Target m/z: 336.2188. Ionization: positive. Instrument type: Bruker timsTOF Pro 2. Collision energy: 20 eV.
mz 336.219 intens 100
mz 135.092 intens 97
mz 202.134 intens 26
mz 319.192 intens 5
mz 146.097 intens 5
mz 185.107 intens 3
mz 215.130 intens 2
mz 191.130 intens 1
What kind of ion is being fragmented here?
[M+H]+
Give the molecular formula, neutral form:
C20H25N5
Losses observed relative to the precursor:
H3N (ammonia) to 319.192
Groups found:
benzene ring, pyrazole
Inferred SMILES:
CC(Nc1cnn(-c2cc(C)ccc2C)c1C)c1cc2n(n1)CCC2
